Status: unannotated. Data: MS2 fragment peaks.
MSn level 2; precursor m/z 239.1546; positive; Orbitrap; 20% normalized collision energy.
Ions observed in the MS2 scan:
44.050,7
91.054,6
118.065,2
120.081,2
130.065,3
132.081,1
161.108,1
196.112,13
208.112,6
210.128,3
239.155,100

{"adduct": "[M+H]+", "neutral_losses": "CH5N (methylamine) to 208.112", "formula": "C16H18N2", "smiles": "CN1Cc2c(N)cccc2C(c2ccccc2)C1", "name": "Nomifensine"}
